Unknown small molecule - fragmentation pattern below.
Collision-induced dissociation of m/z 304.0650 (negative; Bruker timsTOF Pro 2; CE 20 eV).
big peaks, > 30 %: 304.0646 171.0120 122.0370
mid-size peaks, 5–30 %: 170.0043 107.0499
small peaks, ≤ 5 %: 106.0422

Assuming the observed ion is [M-H]-, M is 304.0650 + 1.0073 = 305.0723 Da.
Formula: C15H15NO4S, +0.3 ppm, RDBE 9 (one of 51 candidates at 10 ppm).
Interpretation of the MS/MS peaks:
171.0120 C7H7O3S-, loss of C8H7NO
170.0043 C7H6O3S-, loss of C8H8NO
107.0499 C7H7O-, loss of C8H7NO3S
106.0422 C7H6O-, loss of C8H8NO3S
Record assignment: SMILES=c1cc(O)c(S(=O)(=O)N2CCOc3ccccc32)cc1C; formula=C15H15NO4S
